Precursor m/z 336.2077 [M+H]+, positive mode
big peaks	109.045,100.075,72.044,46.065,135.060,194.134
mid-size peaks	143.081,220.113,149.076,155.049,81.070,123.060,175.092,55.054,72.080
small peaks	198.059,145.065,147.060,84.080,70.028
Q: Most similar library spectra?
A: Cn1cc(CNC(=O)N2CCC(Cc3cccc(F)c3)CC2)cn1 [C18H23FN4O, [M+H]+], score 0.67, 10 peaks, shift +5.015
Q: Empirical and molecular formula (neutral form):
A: C18H26FN3O2
Q: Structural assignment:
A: CN(C)C(=O)CCNC(=O)N1CCC(Cc2cccc(F)c2)CC1
Q: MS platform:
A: Orbitrap ID-X
Q: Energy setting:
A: NCE 60
